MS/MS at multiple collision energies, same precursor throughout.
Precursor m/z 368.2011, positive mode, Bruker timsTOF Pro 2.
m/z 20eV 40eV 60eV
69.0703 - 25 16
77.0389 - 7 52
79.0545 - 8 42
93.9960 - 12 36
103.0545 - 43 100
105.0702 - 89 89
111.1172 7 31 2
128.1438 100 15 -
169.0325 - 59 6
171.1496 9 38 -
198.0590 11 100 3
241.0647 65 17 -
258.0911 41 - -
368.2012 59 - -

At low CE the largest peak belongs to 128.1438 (C8H18N+); by high CE, 103.0545 (C8H7+) is largest.
- What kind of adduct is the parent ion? [M+H]+
- Main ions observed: 198.0590 C9H12NO2S+, 171.1496 C9H19N2O+, 169.0325 C8H9O2S+, 128.1438 C8H18N+, 111.1172 C8H15+, 105.0702 C8H9+, 103.0545 C8H7+, 93.9960 CH4NO2S+
- Suggest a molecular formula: C18H29N3O3S
- What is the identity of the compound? 1-(4,4-dimethylcyclohexyl)-3-{1-[3-(methylsulfamoyl)phenyl]ethyl}urea
- In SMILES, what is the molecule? CNS(=O)(=O)c1cccc(C(C)NC(=O)NC2CCC(C)(C)CC2)c1
